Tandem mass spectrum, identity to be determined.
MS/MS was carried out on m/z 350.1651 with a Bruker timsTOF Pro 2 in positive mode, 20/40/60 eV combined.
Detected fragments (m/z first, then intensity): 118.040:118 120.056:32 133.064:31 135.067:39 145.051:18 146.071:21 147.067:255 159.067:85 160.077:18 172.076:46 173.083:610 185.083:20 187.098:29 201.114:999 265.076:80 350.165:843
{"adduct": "[M+H]+", "formula": "C16H23N5O2S", "smiles": "n1c[nH]c2c(N3CCCC(S(=O)(=O)NC4CCCC4)C3)nccc12", "name": "N-cyclopentyl-1-{3H-imidazo[4,5-c]pyridin-4-yl}piperidine-3-sulfonamide"}
